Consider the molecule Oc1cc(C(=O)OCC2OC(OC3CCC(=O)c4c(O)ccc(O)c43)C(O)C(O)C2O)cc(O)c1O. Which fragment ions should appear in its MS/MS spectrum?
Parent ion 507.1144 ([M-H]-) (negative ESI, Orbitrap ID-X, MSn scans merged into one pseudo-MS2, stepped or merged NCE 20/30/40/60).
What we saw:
# short [up to 5%]
71.014 151.004 167.035 174.032
# medium [5 to 30%]
59.014 78.011 107.014 123.009 125.024 169.014 175.040
# tall [over 30%]
124.016 168.006 211.024 271.045 331.065
